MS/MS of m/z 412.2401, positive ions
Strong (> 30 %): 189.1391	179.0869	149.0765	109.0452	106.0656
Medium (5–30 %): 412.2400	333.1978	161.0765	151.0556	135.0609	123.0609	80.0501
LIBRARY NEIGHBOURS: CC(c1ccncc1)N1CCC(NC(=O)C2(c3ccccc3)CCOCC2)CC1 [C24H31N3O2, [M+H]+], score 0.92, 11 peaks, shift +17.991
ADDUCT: [M+H]+
FORMULA: C24H30FN3O2
FRAGMENTS: 189.1391 C12H17N2+; 179.0869 C11H12FO+; 149.0765 C10H10F+; 109.0452 C7H6F+; 106.0656 C7H8N+
DIAGNOSTIC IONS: 109.0452 = fluorobenzyl
GROUPS: amide, tertiary amine, benzene ring, pyridine, piperidine, aryl fluoride
SMILES: CC(c1ccncc1)N1CCC(NC(=O)C2(c3ccc(F)cc3)CCOCC2)CC1
INSTRUMENT: Bruker timsTOF Pro 2
COLLISION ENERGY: 40 eV
CCS: 200.5
